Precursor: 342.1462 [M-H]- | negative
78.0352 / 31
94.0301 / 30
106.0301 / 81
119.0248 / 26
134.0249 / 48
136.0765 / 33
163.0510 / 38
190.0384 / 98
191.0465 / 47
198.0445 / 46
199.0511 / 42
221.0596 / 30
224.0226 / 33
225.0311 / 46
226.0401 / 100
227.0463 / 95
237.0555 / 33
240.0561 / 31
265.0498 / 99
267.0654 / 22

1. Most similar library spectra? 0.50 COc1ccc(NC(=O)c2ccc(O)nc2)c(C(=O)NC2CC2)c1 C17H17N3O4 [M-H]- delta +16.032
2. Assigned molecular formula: C18H21N3O4
3. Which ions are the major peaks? 191.0465 C9H7N2O3-, 190.0384 C9H6N2O3-, 163.0510 C8H7N2O2-, 136.0765 C8H10NO-, 119.0248 C6H3N2O-, 106.0301 C6H4NO-, 94.0301 C5H4NO-, 78.0352 C5H4N-
4. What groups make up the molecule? amide; methoxy; benzene ring; pyridine
5. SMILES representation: CNC(=O)c1cc(OC)ccc1NC(=O)c1ccc(OC(C)C)nc1
6. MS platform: Bruker timsTOF Pro 2
7. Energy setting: 60 eV
8. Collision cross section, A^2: 191.3
